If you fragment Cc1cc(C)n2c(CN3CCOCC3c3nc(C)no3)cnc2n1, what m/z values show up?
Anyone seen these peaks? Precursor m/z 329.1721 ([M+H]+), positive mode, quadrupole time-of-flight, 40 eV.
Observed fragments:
160.0878 100 C9H10N3+
148.0876 73 C8H10N3+
182.0931 14 C8H12N3O2+
141.0666 12 C6H9N2O2+
69.0450 10 C3H5N2+
98.0605 8 C5H8NO+
162.1003 3
Ion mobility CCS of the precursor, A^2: 168.5
